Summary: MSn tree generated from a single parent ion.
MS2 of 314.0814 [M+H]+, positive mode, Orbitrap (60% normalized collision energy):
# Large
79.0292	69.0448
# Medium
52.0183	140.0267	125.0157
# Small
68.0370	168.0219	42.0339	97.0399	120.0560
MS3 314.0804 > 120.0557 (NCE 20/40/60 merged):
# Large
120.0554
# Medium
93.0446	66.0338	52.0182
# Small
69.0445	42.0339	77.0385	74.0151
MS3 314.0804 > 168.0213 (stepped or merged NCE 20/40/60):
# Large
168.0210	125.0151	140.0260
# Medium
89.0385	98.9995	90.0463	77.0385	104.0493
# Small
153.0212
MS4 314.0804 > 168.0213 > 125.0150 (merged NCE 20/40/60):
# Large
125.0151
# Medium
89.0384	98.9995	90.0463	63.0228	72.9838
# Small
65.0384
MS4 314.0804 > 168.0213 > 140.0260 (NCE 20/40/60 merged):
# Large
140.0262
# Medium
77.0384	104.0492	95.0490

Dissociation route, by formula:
C15H13ClN5O+ -(C7H6N4)-> C8H7ClNO+ -(CHNO)-> C7H6Cl+
C15H13ClN5O+ -(C7H6N4)-> C8H7ClNO+ -(CO)-> C7H7ClN+
Empirical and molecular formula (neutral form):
C15H12ClN5O
Elucidated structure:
Cc1c(Cl)cccc1NC(=O)c1ccc(-n2ccnc2)nn1
